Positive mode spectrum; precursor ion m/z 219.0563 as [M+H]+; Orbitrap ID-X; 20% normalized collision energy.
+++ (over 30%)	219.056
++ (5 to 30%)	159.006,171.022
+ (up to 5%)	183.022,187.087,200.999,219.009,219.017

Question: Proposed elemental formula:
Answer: C11H7FN2O2
